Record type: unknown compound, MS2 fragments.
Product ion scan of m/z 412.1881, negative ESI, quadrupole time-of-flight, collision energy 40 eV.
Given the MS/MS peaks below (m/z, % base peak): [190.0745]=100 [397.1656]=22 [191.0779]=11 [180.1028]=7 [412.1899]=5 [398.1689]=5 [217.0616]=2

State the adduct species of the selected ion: [M-H]-. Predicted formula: C22H27N3O5. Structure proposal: CCCc1c(C(=O)Nc2ccc(OC)c(N3CCCC3=O)c2)[nH]c(C)c1C(=O)OC.
